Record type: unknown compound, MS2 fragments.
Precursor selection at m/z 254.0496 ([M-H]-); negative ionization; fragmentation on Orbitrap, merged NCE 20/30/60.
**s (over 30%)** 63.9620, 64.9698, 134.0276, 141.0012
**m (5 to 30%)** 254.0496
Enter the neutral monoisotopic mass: 255.0565
Elemental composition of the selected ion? C11H12NO4S-
Key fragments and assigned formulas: 141.0012 C6H5O2S-, 134.0276 C4H8NO2S-, 64.9698 HO2S-, 63.9620 O2S-
m/z 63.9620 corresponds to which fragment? O2S-
Which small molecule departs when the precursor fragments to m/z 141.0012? C5H7NO2
What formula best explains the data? C11H13NO4S
What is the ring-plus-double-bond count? 6
Which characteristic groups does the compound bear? carboxylic acid, sulfonamide, benzene ring
Structure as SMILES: C=CCN(C)S(=O)(=O)c1cccc(C(=O)O)c1
